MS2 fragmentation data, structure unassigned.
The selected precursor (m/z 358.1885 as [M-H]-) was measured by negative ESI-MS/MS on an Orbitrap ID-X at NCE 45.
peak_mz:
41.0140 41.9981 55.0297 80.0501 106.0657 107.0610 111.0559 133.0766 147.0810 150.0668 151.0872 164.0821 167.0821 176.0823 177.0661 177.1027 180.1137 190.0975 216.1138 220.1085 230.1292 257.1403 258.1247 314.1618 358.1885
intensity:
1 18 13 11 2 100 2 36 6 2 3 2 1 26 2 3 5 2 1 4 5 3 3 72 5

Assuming [M-H]-, what neutral mass results? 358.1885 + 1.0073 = 359.1958 Da.
Candidates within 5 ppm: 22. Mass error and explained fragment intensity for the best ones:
C18H25N5O3 +0.1 ppm, 100%
C13H26ClN9O +2.5 ppm, 98%
C12H26N9O2P +3.0 ppm, 100%
C15H26FN5O4 -3.1 ppm, 98%
Coverage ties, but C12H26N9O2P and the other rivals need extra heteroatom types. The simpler C18H25N5O3 is right (+0.1 ppm; RDBE 9).
Given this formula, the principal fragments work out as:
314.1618 C16H20N5O2-, loss of C2H4O
176.0823 C9H10N3O-, loss of C9H14N2O2
133.0766 C8H9N2-, loss of C10H15N3O3
107.0610 C6H7N2-, loss of C12H17N3O3
80.0501 C5H6N-, loss of C13H18N4O3
55.0297 C2H3N2-, loss of C16H21N3O3
41.9981 CNO-, loss of C17H24N4O2; cyanate
The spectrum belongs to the C18H25N5O3 compound O=C(c1n[nH]c2c1CC(C)OC2C)N1CCC(C)(c2nc(C)no2)CC1.
